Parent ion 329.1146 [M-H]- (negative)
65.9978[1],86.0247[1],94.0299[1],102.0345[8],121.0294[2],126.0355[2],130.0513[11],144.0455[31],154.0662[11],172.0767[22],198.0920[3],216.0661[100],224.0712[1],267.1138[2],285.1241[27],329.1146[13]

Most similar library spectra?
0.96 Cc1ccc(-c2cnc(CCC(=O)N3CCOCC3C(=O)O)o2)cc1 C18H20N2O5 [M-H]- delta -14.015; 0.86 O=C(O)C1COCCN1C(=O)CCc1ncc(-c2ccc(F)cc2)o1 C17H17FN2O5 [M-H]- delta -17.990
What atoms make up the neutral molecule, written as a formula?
C17H18N2O5
What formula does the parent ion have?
C17H17N2O5-
Present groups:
carboxylic acid; amide; benzene ring; morpholine
Structure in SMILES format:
O=C(O)C1COCCN1C(=O)CCc1ncc(-c2ccccc2)o1
Which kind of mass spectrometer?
Bruker timsTOF Pro 2
Which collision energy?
stepped 20/40/60 eV
CCS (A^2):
180.4
